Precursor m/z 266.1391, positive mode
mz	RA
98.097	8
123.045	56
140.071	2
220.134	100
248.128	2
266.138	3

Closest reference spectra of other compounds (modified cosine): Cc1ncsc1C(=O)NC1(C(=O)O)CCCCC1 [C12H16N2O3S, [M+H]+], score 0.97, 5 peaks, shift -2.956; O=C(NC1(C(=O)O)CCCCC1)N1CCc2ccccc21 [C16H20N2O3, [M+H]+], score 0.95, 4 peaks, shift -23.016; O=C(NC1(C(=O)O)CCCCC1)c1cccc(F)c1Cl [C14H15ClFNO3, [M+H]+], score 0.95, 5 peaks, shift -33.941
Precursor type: [M+H]+
Formulas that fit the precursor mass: C14H19NO4 (+1.6 ppm), C12H21F2NOS (+2.4 ppm), C7H16F5N5 (-2.9 ppm), C12H16FN5O (-7.8 ppm); 12 CHNOPSFCl formulas within 10 ppm
Molecular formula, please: C14H19NO4
Calculate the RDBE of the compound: 6
Connectivity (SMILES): CCc1ccc(C(=O)NC2(C(=O)O)CCCCC2)o1
MS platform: Bruker timsTOF Pro 2
Energy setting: 20 eV
CCS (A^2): 158.0
